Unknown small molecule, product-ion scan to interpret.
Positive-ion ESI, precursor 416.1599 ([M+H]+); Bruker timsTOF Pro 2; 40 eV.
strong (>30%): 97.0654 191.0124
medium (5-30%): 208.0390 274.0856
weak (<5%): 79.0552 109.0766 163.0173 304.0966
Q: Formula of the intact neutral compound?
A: C19H21F4N3O3
Q: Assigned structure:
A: c1cc(F)c(C(=O)NC(c2nc(C(C)C)no2)C2CCOCC2)cc1C(F)(F)F
